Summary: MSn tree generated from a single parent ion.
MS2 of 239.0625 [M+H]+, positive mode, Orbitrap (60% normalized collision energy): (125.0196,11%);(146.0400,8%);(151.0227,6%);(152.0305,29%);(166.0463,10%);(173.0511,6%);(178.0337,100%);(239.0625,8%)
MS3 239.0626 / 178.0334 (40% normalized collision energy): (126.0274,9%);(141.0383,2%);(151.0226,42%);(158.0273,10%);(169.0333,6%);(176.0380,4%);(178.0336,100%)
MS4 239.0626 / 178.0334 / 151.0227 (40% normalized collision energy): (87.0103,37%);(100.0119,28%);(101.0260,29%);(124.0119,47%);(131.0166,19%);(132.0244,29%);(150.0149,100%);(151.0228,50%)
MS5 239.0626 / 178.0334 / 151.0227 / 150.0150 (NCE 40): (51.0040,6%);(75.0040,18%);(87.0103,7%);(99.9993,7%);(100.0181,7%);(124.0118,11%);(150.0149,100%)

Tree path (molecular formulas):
C11H9F2N2O2+, minus C2H5O2 gives C9H4F2N2+, minus CHN gives C8H3F2N+, minus H gives C8H2F2N+
FORMULA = C11H8F2N2O2
SMILES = c1(C(=O)O)cc(C)n(-c2ccc(F)cc2F)n1
